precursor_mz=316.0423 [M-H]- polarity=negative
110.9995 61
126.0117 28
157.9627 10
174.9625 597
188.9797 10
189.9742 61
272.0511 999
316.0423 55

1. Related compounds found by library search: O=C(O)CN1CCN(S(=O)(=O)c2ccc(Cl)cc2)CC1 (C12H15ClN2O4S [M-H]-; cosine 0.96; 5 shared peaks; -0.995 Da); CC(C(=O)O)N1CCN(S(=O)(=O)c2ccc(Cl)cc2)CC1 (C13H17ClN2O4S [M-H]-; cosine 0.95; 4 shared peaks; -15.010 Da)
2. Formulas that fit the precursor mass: C14H12ClN5S (-1.9 ppm), C13H16ClNO4S (+2.3 ppm), C9H16ClNO9 (-5.6 ppm), C10H20ClNO4S2 (-8.4 ppm); 72 CHNOPSFCl formulas within 10 ppm
3. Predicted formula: C13H16ClNO4S
4. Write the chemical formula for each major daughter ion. 272.0511 C12H15ClNO2S-; 189.9742 C6H5ClNO2S-; 174.9625 C6H4ClO2S-; 110.9995 C6H4Cl-
5. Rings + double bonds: 6
6. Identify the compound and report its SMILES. CCC1C(C(=O)O)CCN1S(=O)(=O)c1cccc(Cl)c1
7. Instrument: Bruker timsTOF Pro 2
8. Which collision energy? stepped 20/40/60 eV
9. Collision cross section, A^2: 174.4
